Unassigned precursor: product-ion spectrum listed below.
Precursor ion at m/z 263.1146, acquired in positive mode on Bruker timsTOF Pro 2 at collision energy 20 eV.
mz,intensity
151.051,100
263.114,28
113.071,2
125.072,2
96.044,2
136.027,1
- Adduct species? [M+H]+
- Which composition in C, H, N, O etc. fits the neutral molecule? C12H14N4O3
- What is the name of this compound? 1-(6-methoxypyridin-3-yl)-3-[(3-methyl-1,2-oxazol-5-yl)methyl]urea
- Structure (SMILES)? COc1ccc(NC(=O)NCc2cc(C)no2)cn1
